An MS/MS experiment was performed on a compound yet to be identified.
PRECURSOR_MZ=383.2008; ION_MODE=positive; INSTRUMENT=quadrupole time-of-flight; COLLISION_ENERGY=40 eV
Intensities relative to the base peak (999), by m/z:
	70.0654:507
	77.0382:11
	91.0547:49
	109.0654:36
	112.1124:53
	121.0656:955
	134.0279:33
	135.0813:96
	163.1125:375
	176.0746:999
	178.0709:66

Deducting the [M+H]+ adduct from the precursor gives 383.2008 - 1.0073 = 382.1935 Da.
Mass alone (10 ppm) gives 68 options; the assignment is C19H30N2O4S, error +2.3 ppm, RDBE 6.
Candidate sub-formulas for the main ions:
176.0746 C7H14NO2S+, loss of C12H17NO2
163.1125 C11H15O+, loss of C8H16N2O3S
135.0813 C9H11O+, loss of C10H20N2O3S
121.0656 C8H9O+, loss of C11H22N2O3S
70.0654 C4H8N+, loss of C15H23NO4S; pyrrolinium (proline/pyrrolidine immonium)
Product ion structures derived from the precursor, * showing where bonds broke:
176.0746 *C1CCCN1S(=O)(=O)CCC
163.1125 *CC(C)(C)c1ccc(OC)cc1
Formula C19H30N2O4S - structure CCCS(=O)(=O)N1CCCC1C(=O)NCC(C)(C)c1ccc(OC)cc1.
